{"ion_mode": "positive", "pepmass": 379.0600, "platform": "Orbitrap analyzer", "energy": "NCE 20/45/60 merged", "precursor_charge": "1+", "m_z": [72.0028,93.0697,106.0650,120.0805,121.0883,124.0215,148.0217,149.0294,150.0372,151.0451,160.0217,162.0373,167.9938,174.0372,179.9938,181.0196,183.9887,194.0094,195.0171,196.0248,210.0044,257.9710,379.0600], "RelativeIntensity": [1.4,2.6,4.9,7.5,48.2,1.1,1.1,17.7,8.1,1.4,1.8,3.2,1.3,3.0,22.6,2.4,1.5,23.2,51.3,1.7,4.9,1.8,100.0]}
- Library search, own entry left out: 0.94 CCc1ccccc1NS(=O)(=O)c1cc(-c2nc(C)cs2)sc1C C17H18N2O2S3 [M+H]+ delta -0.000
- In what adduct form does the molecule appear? [M+H]+
- what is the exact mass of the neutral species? 378.0530
- Top-ranked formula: C17H18N2O2S3
- Key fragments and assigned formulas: 195.0171 C9H9NS2+; 194.0094 C9H8NS2+; 121.0883 C8H11N+
- Which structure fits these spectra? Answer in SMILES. Cc1cc(C)cc(NS(=O)(=O)c2cc(-c3nc(C)cs3)sc2C)c1
